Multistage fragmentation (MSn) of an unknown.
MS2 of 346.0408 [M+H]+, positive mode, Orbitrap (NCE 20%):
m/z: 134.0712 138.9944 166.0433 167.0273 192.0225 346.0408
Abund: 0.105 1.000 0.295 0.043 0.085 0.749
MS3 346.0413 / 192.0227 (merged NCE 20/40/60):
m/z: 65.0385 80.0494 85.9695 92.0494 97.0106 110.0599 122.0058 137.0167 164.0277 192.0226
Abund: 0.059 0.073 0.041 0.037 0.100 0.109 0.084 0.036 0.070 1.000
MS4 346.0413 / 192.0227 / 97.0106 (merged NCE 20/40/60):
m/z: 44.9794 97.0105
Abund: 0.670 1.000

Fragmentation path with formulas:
C16H13ClN3O2S+, minus C8H7ClO gives C8H6N3OS+
- what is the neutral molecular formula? C16H12ClN3O2S
- Translate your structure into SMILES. Cc1ccn2c(=O)nc(SCC(=O)c3ccc(Cl)cc3)nc2c1
